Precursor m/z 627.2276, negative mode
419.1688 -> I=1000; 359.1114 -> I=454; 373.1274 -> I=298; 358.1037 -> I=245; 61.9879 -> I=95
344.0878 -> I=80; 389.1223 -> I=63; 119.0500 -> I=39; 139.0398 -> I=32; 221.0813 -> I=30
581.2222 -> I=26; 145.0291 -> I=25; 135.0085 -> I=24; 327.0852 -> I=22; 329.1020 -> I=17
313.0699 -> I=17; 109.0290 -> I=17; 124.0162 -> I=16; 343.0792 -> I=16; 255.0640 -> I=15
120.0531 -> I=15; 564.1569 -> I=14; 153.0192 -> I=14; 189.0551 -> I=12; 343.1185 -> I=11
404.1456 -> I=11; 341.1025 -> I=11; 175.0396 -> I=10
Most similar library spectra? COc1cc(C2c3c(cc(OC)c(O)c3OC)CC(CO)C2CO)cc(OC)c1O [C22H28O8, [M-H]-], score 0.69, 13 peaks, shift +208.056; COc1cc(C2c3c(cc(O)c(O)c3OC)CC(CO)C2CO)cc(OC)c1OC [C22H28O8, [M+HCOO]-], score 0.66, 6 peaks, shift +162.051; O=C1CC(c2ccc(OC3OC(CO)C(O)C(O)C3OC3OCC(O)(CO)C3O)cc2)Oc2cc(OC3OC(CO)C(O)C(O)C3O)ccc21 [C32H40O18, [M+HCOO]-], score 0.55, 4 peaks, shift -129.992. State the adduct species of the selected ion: [M+HCOO]-. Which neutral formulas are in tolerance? C22H34ClF3N8O5 (+0.2 ppm), C16H40FN10O6PS2 (-0.2 ppm), C28H38O13 (-3.2 ppm); 293 CHNOPSFCl formulas within 5 ppm. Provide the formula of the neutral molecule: C28H38O13. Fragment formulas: 419.1688 C22H27O8-; 373.1274 C20H21O7-; 359.1114 C19H19O7-. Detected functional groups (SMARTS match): phenol; alcohol; methoxy; glycoside; benzene ring. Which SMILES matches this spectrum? COc1cc(C2c3cc(OC)c(OC4OC(CO)C(O)C(O)C4O)c(OC)c3CC(CO)C2CO)cc(OC)c1O. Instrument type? Orbitrap ID-X. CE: stepped or merged NCE 15/20/60.
